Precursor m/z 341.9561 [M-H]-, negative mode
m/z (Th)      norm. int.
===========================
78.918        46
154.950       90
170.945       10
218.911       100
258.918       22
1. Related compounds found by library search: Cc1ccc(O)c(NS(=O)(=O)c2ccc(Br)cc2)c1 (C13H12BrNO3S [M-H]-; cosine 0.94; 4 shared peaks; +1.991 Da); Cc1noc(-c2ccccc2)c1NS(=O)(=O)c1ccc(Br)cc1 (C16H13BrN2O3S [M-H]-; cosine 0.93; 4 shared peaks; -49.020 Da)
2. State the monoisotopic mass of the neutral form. 342.9626
3. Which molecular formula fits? C11H10BrN3O3S
4. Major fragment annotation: 218.911 C6H4BrO2S-; 154.950 C6H4Br-; 78.918 Br-
5. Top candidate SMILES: O=S(=O)(Nc1noc(C2CC2)n1)c1ccc(Br)cc1
6. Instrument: Bruker timsTOF Pro 2
7. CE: 40 eV
8. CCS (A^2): 167.8
